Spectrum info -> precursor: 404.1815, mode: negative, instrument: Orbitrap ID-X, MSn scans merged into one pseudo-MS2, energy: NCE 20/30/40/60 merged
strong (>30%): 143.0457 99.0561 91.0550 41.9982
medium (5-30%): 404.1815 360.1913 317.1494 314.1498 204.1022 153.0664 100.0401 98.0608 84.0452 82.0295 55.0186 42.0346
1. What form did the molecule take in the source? [M-H]-
2. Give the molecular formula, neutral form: C20H27N3O6
3. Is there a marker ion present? 41.9982 = cyanate
4. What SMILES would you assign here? CCOC(=O)C(CCc1ccccc1)NC(C)C(=O)N1C(=O)N(C)CC1C(=O)O
5. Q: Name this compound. imidapril
